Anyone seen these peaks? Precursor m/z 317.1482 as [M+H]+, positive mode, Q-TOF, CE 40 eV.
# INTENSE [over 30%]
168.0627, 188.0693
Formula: C15H19F3N2O2
Precursor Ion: C15H20F3N2O2+
Smiles: CC(C)(C(=O)NC1CC(CO)C1)c1cccc(C(F)(F)F)n1
